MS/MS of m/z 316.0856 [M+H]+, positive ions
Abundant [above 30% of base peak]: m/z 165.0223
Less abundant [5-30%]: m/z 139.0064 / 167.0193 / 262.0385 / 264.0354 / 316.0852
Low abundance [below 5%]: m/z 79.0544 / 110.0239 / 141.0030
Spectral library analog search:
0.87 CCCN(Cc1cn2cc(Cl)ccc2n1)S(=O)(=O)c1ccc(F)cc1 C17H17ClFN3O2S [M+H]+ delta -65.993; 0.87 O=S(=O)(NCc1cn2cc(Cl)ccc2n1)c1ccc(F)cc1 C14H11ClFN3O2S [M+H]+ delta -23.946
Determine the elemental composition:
C16H14ClN3O2
Substructures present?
imide, pyridine, imidazole, aryl chloride
Elucidated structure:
O=C1C2CC=CCC2C(=O)N1Cc1cn2cc(Cl)ccc2n1
Instrument:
Bruker timsTOF Pro 2
Collision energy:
40 eV
CCS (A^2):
171.0
